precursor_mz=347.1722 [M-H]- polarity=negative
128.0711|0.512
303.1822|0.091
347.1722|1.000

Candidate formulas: C17H24N4O4 (-0.8 ppm), C19H31Cl2F (+2.3 ppm), C18H25FN4S (+3.1 ppm); 22 CHNOPSFCl formulas within 5 ppm. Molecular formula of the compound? C17H24N4O4. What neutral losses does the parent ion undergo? CO2 (carbon dioxide) to 303.1822. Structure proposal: CN(CC(=O)N1CCCC(C(=O)O)C1)C(=O)C1CC1c1cnn(C)c1. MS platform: Orbitrap ID-X. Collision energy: NCE 20%.
